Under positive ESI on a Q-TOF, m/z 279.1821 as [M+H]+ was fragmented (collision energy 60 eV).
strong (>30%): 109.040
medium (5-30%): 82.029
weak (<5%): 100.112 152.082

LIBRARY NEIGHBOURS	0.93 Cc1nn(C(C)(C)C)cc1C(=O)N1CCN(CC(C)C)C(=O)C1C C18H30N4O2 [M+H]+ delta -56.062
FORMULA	C14H22N4O2
FRAGMENTS	109.040 C5H5N2O+, 82.029 C4H4NO+
SMILES	Cc1[nH]ncc1C(=O)N1CCN(CC(C)C)C(=O)C1C
